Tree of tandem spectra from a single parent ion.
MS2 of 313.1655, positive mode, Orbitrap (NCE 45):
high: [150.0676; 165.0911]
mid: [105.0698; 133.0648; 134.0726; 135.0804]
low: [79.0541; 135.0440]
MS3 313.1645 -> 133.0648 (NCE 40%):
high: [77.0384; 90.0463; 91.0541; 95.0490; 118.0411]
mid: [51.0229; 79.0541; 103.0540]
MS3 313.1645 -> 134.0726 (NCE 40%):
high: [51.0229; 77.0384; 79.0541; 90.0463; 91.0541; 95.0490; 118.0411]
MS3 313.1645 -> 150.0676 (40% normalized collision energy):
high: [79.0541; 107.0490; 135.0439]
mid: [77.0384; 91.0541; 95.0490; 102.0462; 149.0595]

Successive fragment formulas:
C17H21N4O2+ -(C8H12N4O)-> C9H9O+
C17H21N4O2+ -(C8H11N4O)-> C9H10O+
C17H21N4O2+ -(C8H11N4)-> C9H10O2+
- By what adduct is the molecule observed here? [M+H]+
- Neutral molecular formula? C17H20N4O2
- Structure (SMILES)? COc1ccc(CCNc2nccn3nc(C)cc23)cc1OC
